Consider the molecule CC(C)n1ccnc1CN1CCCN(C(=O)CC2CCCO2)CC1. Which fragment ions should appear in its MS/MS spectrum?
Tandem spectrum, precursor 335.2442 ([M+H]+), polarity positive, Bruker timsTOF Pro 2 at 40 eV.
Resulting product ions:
INTENSE | 123.092 [C7H11N2+] 81.045 [C4H5N2+] 182.118 [C10H16NO2+]
MODERATE | 115.123 [C6H15N2+] 113.108 [C6H13N2+] 225.161 [C12H21N2O2+] 111.044 [C6H7O2+] 112.076 [C6H10NO+] 170.118 [C9H16NO2+]
FAINT | 113.071 71.049 [C4H7O+] 141.103 [C7H13N2O+]
